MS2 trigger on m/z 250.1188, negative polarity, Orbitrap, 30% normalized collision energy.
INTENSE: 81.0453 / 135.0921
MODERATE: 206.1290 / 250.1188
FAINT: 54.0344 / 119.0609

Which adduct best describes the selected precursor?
[M-H]-
Which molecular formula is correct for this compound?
C12H17N3O3
What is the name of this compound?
rac-(2R,3R)-1-ethyl-2-(1-methyl-1H-pyrazol-5-yl)-6-oxopiperidine-3-carboxylic acid
Structure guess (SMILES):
CCN1C(=O)CCC(C(=O)O)C1c1ccnn1C
